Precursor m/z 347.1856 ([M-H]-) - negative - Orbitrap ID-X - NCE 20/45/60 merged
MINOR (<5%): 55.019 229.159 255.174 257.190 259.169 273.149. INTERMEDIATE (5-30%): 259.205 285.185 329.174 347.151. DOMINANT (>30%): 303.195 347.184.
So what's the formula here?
C20H28O5
Major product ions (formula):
303.195 C19H27O3-, 285.185 C19H25O2-, 259.205 C18H27O-
NPClassifier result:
Terpenoids; Diterpenoids
What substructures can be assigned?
carboxylic acid; alcohol
SMILES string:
C=C1CC23CC1CCC2C1(C)CCC(O)C(C)(C(=O)O)C1C3C(=O)O
Which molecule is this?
Gibberellin A14
Occurs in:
Gibberella fujikuroi, Fusarium fujikuroi
